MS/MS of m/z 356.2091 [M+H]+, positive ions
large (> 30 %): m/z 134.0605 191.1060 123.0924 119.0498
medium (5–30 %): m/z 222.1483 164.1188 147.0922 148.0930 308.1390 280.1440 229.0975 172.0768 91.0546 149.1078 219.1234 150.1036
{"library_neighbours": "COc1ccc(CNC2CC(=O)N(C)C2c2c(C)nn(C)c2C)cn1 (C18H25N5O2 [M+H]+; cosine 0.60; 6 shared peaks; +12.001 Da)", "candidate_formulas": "C16H26FN5O3 (-0.4 ppm), C19H25N5O2 (+2.8 ppm), C11H30ClN9S (-4.3 ppm), C18H29NO6 (+6.6 ppm), C12H30N5O5P (+9.5 ppm); 33 CHNOPSFCl formulas within 10 ppm", "formula": "C19H25N5O2", "precursor_ion": "C19H26N5O2+", "fragments": "308.1390 C18H18N3O2+; 280.1440 C17H18N3O+; 229.0975 C13H13N2O2+; 164.1188 C9H14N3+; 147.0922 C9H11N2+; 134.0605 C8H8NO+; 123.0924 C7H11N2+; 119.0498 C8H7O+", "smiles": "Cc1nn(C)c(C)c1C1C(NCc2cccc(C(N)=O)c2)CC(=O)N1C", "instrument": "Bruker timsTOF Pro 2", "collision_energy": "40 eV", "ccs": "178.7"}
